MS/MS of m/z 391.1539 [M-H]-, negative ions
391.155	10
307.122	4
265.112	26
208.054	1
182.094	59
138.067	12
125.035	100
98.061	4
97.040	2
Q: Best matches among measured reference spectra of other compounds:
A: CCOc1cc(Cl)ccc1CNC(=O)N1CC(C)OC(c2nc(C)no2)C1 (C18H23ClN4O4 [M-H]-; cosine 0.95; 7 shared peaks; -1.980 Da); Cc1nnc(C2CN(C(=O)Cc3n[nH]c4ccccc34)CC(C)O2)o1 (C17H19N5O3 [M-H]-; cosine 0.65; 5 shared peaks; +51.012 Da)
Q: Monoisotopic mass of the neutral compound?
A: 392.1615
Q: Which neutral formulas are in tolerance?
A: C19H25ClN4O3 (-0.9 ppm), C13H26ClN8O2P (+1.8 ppm), C16H31ClF2O4S (+3.1 ppm), C10H26FN6O7P (+6.9 ppm), C21H29O3PS (+9.4 ppm); 128 CHNOPSFCl formulas within 10 ppm
Q: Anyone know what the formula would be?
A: C19H25ClN4O3
Q: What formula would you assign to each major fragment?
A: 265.112 C14H18ClN2O-, 182.094 C8H12N3O2-, 138.067 C6H8N3O-, 125.035 C5H5N2O2-, 98.061 C5H8NO-
Q: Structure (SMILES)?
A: Cc1noc(C2CN(C(=O)NC(c3ccccc3Cl)C(C)C)CC(C)O2)n1
Q: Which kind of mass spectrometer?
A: Bruker timsTOF Pro 2
Q: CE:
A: 20 eV
Q: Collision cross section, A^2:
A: 200.5
